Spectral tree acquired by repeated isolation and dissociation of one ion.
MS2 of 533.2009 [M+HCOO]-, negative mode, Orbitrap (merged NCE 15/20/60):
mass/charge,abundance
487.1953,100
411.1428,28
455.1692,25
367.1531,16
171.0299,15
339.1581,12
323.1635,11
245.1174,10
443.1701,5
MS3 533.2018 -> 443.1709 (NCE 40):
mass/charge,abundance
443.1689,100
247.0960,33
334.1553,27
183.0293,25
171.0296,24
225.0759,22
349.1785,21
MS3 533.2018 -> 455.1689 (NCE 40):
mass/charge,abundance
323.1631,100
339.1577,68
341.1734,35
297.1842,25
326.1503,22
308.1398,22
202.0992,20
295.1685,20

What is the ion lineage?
C27H33O11- -(C3H6O3)-> C24H27O8-
C27H33O11- -(C2H6O3)-> C25H27O8-
Molecular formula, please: C26H32O9
Superclass/class: Lipids and lipid-like molecules > Steroids and steroid derivatives > Steroid lactones
Write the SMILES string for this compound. C=C1CC2C3(C)C(=C(O)C(=O)C2(C)C2(C(=O)OC)C(=O)C(C)OC(=O)C12C)C(C)(C)C(=O)CC3O
